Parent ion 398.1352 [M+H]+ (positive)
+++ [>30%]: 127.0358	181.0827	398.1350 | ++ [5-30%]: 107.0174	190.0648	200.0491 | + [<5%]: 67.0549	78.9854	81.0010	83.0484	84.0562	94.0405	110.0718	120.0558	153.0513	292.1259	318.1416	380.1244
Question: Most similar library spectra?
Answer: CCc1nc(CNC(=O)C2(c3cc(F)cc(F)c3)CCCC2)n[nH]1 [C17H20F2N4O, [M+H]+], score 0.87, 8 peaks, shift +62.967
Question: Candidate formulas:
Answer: C18H21F2N3O3S (+1.9 ppm), C15H26Cl2FN5S (+2.3 ppm), C15H20ClF4N5O (-3.3 ppm), C17H29ClFNO2S2 (-8.3 ppm), C17H29Cl2NO3S (+8.6 ppm); 140 CHNOPSFCl formulas within 10 ppm
Question: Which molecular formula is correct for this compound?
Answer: C18H21F2N3O3S
Question: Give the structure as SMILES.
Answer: CS(=O)(=O)CCn1ccc(NC(=O)C2(c3cc(F)cc(F)c3)CCCC2)n1
Question: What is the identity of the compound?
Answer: 1-(3,5-difluorophenyl)-N-[1-(2-methanesulfonylethyl)-1H-pyrazol-3-yl]cyclopentane-1-carboxamide
Question: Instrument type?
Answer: Bruker timsTOF Pro 2
Question: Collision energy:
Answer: 20/40/60 eV combined
Question: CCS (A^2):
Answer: 193.8
